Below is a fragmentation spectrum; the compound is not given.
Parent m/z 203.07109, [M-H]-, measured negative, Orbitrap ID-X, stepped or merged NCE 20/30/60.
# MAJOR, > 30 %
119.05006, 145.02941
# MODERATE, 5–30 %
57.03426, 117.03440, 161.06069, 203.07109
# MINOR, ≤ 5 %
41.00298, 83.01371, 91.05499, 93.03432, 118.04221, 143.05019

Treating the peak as [M-H]- leaves a neutral of 203.07109 + 1.0073 = 204.0784 Da.
Against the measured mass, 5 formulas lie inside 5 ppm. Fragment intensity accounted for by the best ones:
C12H12O3 -1.4 ppm, 100%
C7H13ClN4O +2.8 ppm, 30%
C6H13N4O2P +3.7 ppm, 99%
Fragment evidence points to C12H12O3; deviation -1.4 ppm, 7 rings plus double bonds.
Reading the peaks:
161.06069 C10H9O2-, loss of C2H2O
119.05006 C8H7O-, loss of C4H4O2
117.03440 C8H5O-, loss of C4H6O2
93.03432 C6H5O-, loss of C6H6O2
83.01371 C4H3O2-, loss of C8H8O
57.03426 C3H5O-, loss of C9H6O2
Candidate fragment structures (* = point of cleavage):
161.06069 *C=C(O)C=Cc1ccc(O)cc1
119.05006 *C=Cc1ccc(O)cc1
117.03440 *C=Cc1ccc(O)cc1
93.03432 *c1ccc(O)cc1
Record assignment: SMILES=O=C(C)C=C(O)C=Cc1ccc(O)cc1; formula=C12H12O3
